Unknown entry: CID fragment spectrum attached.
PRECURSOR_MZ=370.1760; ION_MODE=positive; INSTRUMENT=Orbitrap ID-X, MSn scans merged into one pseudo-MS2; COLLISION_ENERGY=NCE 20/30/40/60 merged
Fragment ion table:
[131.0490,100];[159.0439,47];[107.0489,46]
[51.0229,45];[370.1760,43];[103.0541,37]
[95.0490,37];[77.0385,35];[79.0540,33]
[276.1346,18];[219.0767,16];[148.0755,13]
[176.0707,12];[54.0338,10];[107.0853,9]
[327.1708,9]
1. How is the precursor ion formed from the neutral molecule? [M+H]+
2. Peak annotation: 159.0439 C10H7O2+; 131.0490 C9H7O+; 107.0489 C7H7O+; 103.0541 C8H7+; 51.0229 C4H3+
3. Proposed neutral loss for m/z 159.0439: C10H17N3O2
4. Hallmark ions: 77.0385 = phenyl
5. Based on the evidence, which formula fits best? C20H23N3O4
6. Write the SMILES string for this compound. N#CC1(CCCN2C(=O)NC3(CCOc4ccccc43)C2=O)CCOCC1
